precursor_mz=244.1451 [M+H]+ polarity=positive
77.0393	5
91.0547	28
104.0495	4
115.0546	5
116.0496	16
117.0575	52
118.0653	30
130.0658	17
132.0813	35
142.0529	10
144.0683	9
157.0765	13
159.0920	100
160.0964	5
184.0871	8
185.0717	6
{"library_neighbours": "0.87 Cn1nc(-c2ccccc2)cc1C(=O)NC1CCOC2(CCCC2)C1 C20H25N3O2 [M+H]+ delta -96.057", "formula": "C14H17N3O", "fragments": "159.0920 C10H11N2+; 132.0813 C9H10N+; 117.0575 C8H7N+", "rdbe": "8", "name": "3-(1-methyl-1H-pyrazol-4-yl)-N-(propan-2-yl)benzamide", "smiles": "CC(C)NC(=O)c1cccc(-c2cnn(C)c2)c1", "instrument": "Bruker timsTOF Pro 2", "collision_energy": "40 eV", "ccs": "162.0"}
